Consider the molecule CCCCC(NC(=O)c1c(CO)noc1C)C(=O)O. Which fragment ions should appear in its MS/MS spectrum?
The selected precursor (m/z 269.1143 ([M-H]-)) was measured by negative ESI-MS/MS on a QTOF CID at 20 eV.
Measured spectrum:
(82.0294 : 25) C4H4NO-
(82.0661 : 3) C5H8N-
(113.0602 : 6) C6H9O2-
(130.0875 : 2) C6H12NO2-
(156.0665 : 100) C7H10NO3-
(239.1038 : 6) C11H15N2O4-
(269.1138 : 5) C12H17N2O5-
